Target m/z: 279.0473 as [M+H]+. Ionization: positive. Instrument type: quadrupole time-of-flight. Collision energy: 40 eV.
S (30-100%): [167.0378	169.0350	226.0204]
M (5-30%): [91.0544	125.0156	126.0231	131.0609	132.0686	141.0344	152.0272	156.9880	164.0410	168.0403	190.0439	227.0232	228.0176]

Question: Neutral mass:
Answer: 278.0393
Question: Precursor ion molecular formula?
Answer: C12H12ClN4S+
Question: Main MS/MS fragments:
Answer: 226.0204 C9H9ClN3S+; 190.0439 C9H8N3S+; 126.0231 C7H7Cl+; 125.0156 C7H6Cl+; 91.0544 C7H7+
Question: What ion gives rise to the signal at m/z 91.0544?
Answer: C7H7+
Question: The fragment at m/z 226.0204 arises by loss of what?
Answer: C3H3N
Question: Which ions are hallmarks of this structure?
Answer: 125.0156 = chlorobenzyl
Question: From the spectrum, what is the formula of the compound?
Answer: C12H11ClN4S
Question: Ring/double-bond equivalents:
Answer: 9
Question: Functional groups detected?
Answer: nitrile; thioether; benzene ring; aryl chloride
Question: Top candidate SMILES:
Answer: Cc1ccc(-n2cnnc2SCCC#N)cc1Cl
